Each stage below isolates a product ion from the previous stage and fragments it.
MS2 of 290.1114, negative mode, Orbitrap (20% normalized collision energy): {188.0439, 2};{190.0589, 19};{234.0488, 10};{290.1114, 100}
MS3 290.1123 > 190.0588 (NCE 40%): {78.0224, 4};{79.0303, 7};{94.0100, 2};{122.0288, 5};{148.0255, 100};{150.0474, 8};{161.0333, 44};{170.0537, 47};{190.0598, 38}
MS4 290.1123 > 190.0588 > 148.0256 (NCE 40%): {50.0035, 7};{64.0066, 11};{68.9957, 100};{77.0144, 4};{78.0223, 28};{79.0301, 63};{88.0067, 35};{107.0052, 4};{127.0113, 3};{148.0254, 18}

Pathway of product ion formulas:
C12H15F3N3O2- -(C5H8O2)-> C7H7F3N3- -(C2H4N)-> C5H3F3N2-
Adduct	[M-H]-
Formula	C12H16F3N3O2
Smiles	CC(C)(C)OC(=O)N1CCc2c(C(F)(F)F)n[nH]c2C1
